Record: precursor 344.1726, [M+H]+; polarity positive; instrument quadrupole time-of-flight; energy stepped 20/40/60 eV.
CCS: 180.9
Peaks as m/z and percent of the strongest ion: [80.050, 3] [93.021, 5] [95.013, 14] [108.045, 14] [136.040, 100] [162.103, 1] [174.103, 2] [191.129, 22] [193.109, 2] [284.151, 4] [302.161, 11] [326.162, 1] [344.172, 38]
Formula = C17H21N5O3
Smiles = COc1ccc(C(=O)N2CCCC(c3n[nH]cc3NC(C)=O)C2)cn1
